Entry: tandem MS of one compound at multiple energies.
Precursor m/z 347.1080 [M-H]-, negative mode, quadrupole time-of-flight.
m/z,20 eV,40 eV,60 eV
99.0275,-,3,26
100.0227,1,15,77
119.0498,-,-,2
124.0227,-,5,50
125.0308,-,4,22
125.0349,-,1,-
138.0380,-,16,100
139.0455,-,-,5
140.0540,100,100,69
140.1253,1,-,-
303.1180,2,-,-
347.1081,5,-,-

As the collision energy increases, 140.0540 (C7H10NS-) gives way to 138.0380 (C7H8NS-) as the dominant ion.
Formula	C17H20N2O4S
Smiles	COc1ccc(CNC(=O)Cc2csc(C(C)C)n2)cc1C(=O)O
Name	2-methoxy-5-({2-[2-(propan-2-yl)-1,3-thiazol-4-yl]acetamido}methyl)benzoic acid
